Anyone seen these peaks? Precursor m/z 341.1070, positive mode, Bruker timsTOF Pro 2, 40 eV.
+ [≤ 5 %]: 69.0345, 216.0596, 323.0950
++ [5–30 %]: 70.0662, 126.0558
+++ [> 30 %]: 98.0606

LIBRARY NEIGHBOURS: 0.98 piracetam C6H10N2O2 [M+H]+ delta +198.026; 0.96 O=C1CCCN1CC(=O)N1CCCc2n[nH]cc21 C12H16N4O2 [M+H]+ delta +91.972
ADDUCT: [M+H]+
CANDIDATE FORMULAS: C16H18ClFN2O3 (+2.1 ppm), C13H22Cl2F4O (+3.9 ppm), C12H16F4N4OS (+4.8 ppm); 89 CHNOPSFCl formulas within 10 ppm
FORMULA: C16H18ClFN2O3
SMILES: O=C1CCCN1CC(=O)N1CCOC(c2ccc(F)cc2Cl)C1
